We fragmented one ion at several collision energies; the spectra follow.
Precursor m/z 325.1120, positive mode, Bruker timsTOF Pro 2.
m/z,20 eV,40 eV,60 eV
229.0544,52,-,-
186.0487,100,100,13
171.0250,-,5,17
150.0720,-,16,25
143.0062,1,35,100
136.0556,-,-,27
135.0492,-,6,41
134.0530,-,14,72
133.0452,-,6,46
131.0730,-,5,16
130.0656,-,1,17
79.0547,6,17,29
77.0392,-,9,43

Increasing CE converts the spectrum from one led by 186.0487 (C9H10ClFN+) to one led by 143.0062 (C7H5ClF+).
{"adduct": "[M+H]+", "fragments": "229.0544 C10H11ClFN2O+, 186.0487 C9H10ClFN+, 150.0720 C9H9FN+, 143.0062 C7H5ClF+, 136.0556 C8H7FN+, 135.0492 C8H6FN+, 134.0530 C9H7F+, 133.0452 C9H6F+", "formula": "C16H18ClFN2O2", "smiles": "O=C(NC1C=CC(CO)C1)NC1CC1c1c(F)cccc1Cl"}
